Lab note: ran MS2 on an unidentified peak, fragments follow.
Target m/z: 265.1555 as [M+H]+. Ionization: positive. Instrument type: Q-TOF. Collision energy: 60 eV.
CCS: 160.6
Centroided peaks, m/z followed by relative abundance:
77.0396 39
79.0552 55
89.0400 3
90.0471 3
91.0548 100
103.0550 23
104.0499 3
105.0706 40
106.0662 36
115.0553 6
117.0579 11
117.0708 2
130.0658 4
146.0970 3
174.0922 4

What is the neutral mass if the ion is [M+H]+? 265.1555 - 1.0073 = 264.1482 Da.
Got 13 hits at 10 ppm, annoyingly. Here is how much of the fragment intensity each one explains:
C14H20N2O3 +3.1 ppm, 100%
C12H17FN6 -6.2 ppm, 100%
C7H17FN8O2 +9.0 ppm, 47%
Peak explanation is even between C14H20N2O3 and C12H17FN6. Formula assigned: C14H20N2O3 (+3.1 ppm, RDBE 6).
My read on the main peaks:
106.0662 C7H8N+, loss of C7H13NO3
103.0550 C8H7+, loss of C6H14N2O3
91.0548 C7H7+, loss of C7H14N2O3; benzyl/tropylium
79.0552 C6H7+, loss of C8H14N2O3
77.0396 C6H5+, loss of C8H16N2O3; phenyl
Fragment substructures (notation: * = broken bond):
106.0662 *C(N)c1ccccc1
91.0548 *C(*)c1ccccc1
79.0552 *c1ccccc1
77.0396 *c1ccccc1
Structure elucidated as COCC1CN(C(=O)C(N)c2ccccc2)CCO1; its formula is C14H20N2O3.
